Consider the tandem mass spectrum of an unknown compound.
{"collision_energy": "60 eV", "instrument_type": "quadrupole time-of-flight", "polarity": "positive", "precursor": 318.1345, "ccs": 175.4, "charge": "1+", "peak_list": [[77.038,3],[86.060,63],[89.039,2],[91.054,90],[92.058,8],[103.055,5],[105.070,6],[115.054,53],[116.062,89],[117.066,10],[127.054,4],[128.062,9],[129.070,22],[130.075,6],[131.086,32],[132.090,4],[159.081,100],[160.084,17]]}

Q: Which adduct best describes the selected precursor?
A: [M+H]+
Q: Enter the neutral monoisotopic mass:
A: 317.1263
Q: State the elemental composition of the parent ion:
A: C17H20NO5+
Q: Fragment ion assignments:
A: 159.081 C11H11O+; 116.062 C9H8+; 86.060 C4H8NO+
Q: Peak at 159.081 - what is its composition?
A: C11H11O+
Q: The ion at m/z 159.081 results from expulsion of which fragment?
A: C6H9NO4
Q: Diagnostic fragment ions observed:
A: 77.038 = phenyl
Q: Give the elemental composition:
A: C17H19NO5
Q: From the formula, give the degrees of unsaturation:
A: 9
Q: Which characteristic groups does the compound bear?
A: carboxylic acid; amide; benzene ring; morpholine; furan
Q: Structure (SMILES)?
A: Cc1ccc2c(CC(=O)N3CCOCC3C(=O)O)coc2c1C
Q: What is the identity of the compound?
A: 4-[2-(6,7-dimethyl-1-benzofuran-3-yl)acetyl]morpholine-3-carboxylic acid
